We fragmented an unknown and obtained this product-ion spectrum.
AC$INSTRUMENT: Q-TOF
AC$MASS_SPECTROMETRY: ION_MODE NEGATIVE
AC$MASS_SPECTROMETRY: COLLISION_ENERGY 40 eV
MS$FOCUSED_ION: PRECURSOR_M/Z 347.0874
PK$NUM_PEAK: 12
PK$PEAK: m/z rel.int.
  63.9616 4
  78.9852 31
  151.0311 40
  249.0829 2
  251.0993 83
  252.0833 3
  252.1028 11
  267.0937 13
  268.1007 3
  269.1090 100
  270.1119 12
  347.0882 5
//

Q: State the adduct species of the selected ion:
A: [M-H]-
Q: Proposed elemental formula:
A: C17H17FN2O3S
Q: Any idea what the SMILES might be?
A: c1ccc2c(c1C(=O)Nc1ccc(F)cc1NS(C)(=O)=O)CCC2
